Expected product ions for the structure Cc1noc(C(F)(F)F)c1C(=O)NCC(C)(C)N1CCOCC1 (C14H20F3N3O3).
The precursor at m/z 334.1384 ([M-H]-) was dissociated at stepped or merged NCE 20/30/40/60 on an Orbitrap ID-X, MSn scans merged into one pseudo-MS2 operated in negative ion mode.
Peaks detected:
52.019	205	C3H2N-
65.998	245
68.996	692	CF3-
80.014	285	C4H2NO-
88.000	117
92.996	103
100.000	22	C4F2N-
100.020	48
108.991	28
134.994	23	C4F3NO-
136.002	43	C4HF3NO-
150.017	999	C5H3F3NO-
334.138	93	C14H19F3N3O3-
